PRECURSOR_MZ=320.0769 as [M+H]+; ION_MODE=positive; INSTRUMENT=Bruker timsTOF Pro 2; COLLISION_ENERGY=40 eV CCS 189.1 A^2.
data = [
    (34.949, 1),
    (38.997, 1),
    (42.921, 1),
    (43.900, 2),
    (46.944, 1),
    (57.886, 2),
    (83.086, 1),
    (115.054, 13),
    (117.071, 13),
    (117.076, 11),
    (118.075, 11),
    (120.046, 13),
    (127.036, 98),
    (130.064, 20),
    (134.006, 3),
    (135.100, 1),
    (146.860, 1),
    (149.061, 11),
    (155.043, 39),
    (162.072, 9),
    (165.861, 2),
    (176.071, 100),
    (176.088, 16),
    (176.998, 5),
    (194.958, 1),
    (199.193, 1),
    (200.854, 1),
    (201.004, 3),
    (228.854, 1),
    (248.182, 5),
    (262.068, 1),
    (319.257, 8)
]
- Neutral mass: 319.0690
- Neutral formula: C13H15F2NO4S
- Give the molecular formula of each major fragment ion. 127.036 C7H5F2+
- SMILES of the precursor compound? C1(C(=O)O)CCC(NS(=O)(=O)c2ccc(C)c(F)c2F)C1
